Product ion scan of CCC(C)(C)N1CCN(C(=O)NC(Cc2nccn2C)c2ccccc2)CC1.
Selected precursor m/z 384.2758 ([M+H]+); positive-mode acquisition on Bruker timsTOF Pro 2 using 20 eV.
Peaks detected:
# ABUNDANT (>30%)
228.1137 [C13H14N3O+]
# LESS ABUNDANT (5-30%)
157.1710 [C9H21N2+]	185.1085 [C12H13N2+]	384.2777 [C22H34N5O+]
Collision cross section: 206.4
